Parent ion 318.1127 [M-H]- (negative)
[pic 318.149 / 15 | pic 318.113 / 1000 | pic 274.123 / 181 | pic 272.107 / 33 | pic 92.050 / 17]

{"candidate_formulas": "C15H18ClN5O (0.0 ppm), C20H17NO3 (-2.7 ppm), C10H18ClF4N5 (+4.0 ppm); 26 CHNOPSFCl formulas within 5 ppm", "formula": "C20H17NO3", "fragments": "274.123 C19H16NO-; 272.107 C19H14NO-", "smiles": "c1cc(C)ccc1-c1c(C(C)=O)c(O)cc(=O)n1-c1ccccc1", "instrument": "Orbitrap ID-X", "collision_energy": "NCE 20"}
